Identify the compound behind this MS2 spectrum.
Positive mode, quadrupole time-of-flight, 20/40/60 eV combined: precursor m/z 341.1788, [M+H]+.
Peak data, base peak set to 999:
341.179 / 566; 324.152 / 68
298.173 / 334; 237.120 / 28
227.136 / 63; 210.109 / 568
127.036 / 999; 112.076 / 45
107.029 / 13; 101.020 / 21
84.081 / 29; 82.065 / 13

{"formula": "C16H22F2N4O2", "groups": "amide, tertiary amine, urea, benzene ring, piperidine, aryl fluoride", "name": "2-(carbamoylamino)-N-{1-[(2,6-difluorophenyl)methyl]piperidin-3-yl}propanamide", "smiles": "CC(NC(N)=O)C(=O)NC1CCCN(Cc2c(F)cccc2F)C1"}
